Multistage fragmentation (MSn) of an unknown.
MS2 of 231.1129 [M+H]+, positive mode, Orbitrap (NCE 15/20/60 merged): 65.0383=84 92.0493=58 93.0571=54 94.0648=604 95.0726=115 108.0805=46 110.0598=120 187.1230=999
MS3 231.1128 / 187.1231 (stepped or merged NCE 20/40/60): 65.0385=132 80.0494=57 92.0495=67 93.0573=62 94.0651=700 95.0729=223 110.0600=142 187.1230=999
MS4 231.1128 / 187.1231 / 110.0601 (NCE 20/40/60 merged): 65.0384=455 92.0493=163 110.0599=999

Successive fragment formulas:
C13H15N2O2+, minus CO2 gives C12H15N2+
Provide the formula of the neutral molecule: C13H14N2O2
Which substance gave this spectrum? 2,5-dimethyl-1-(pyridin-2-ylmethyl)-1H-pyrrole-3-carboxylic acid
Deduced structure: Cc1cc(C(=O)O)c(C)n1Cc1ccccn1
